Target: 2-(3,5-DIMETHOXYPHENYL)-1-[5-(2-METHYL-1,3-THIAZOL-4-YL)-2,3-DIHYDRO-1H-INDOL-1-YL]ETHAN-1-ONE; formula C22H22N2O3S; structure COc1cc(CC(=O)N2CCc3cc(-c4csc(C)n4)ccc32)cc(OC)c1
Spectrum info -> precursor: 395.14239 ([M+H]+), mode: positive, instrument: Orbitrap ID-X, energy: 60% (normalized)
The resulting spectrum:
>30%: 151.07503 [C9H11O2+],176.05267 [C10H10NS+],217.07933 [C12H13N2S+]
5-30%: 91.05388 [C7H7+],121.06439 [C8H9O+],132.08040 [C9H10N+],143.07262 [C10H9N+],174.03703 [C10H8NS+],215.06374 [C12H11N2S+],216.07146 [C12H12N2S+]
<5%: 95.04884 [C6H7O+],175.04504 [C10H9NS+]
